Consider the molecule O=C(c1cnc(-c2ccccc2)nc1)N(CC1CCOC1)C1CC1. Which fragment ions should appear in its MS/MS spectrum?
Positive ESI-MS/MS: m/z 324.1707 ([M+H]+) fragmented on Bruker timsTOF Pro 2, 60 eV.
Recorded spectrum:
# Mass;RelativeIntensity;Annotation
77.040;29;C6H5+
80.050;23;C5H6N+
82.066;15;C5H8N+
94.066;15;C6H8N+
104.050;89;C7H6N+
128.050;100;
142.066;12;
155.061;86;C10H7N2+
183.056;33;C11H7N2O+
224.083;14;C13H10N3O+
